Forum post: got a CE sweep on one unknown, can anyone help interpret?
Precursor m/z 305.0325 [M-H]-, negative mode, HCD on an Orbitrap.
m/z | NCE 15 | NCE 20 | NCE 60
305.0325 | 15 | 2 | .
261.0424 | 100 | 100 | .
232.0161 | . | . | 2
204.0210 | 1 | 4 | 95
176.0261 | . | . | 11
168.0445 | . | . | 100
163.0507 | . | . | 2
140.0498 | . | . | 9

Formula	C14H11ClN2O4
Smiles	O=C(O)CNC(=O)c1ncc(-c2cccc(Cl)c2)cc1O
Name	Vadadustat
